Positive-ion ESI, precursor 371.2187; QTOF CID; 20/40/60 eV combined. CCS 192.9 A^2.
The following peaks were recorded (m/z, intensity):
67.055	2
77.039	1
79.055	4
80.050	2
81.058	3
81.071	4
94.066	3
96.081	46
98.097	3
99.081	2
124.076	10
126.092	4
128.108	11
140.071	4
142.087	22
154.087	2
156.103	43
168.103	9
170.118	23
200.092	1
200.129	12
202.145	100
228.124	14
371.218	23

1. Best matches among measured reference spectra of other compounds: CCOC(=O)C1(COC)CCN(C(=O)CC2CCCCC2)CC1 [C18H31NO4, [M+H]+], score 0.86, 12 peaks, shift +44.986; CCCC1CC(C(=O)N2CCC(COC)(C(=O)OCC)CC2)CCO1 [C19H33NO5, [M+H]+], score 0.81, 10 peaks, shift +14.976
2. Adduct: [M+H]+
3. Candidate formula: C18H30N2O6
4. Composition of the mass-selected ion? C18H31N2O6+
5. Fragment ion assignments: 228.124 C11H18NO4+, 202.145 C10H20NO3+, 200.129 C10H18NO3+, 170.118 C9H16NO2+, 156.103 C8H14NO2+, 142.087 C7H12NO2+, 128.108 C7H14NO+, 96.081 C6H10N+
6. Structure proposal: C(=O)(OCC)C1(COC)CCN(C(=O)NC2CCC(C(=O)O)CC2)CC1
